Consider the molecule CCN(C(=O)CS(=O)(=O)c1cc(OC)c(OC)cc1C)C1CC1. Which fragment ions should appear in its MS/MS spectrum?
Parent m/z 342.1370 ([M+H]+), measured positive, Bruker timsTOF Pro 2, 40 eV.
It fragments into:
81.0701:3%, 84.0807:4% C5H10N+, 86.0965:28% C5H12N+, 91.0545:7% C7H7+, 107.0495:4% C7H7O+, 109.0654:24% C7H9O+, 112.0764:3% C6H10NO+, 136.0524:9% C8H8O2+, 137.0603:59% C8H9O2+, 150.0681:7% C9H10O2+, 151.0756:30% C9H11O2+, 152.0838:100% C9H12O2+, 165.0915:10%, 167.0707:7%
Collision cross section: 178.7
